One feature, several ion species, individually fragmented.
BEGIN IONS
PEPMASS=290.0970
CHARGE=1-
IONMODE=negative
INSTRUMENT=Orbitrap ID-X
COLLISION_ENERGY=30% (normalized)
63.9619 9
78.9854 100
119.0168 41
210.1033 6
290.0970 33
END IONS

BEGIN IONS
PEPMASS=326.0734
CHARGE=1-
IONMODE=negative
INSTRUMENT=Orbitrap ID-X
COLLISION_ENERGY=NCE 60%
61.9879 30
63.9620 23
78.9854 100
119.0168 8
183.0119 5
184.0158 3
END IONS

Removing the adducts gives 291.1043 from 290.0970 as [M-H]-; 291.1040 from 326.0734 as [M+Cl]-.
Formula: C14H17N3O2S. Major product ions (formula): from the [M-H]- precursor, 210.1033 C13H12N3-, 119.0168 C4H7O2S-, 78.9854 CH3O2S-, 63.9619 O2S-. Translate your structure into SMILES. Cc1ccc2ncnc(NCC3(S(C)(=O)=O)CC3)c2c1.
